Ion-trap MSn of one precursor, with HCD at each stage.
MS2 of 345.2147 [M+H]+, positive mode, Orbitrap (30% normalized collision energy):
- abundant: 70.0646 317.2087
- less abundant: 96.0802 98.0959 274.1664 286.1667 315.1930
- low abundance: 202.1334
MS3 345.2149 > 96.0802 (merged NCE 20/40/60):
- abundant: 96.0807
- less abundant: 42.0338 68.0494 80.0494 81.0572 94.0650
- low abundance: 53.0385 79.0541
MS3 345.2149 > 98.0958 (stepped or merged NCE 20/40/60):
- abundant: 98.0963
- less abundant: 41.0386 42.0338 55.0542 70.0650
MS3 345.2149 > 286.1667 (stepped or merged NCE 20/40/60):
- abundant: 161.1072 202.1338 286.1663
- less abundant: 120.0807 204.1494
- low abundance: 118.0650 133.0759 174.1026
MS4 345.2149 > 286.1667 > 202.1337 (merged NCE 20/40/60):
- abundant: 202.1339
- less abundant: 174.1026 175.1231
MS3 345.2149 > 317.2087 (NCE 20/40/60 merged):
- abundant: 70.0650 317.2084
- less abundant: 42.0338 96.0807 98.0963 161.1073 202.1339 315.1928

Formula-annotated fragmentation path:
C16H25N8O+ -(C10H15N7O)-> C6H10N+
C16H25N8O+ -(C10H13N7O)-> C6H12N+
C16H25N8O+ -(N2)-> C16H25N6O+
Formula: C16H24N8O
Smiles: Cc1nc(C2CCN(C)CC2)c2n1CCN(C(=O)Cn1cnnn1)C2
